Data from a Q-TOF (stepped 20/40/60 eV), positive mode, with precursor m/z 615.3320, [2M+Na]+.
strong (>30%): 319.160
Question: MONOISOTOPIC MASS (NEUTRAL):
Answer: 296.1712
Question: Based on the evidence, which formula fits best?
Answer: C13H23F3N2O2
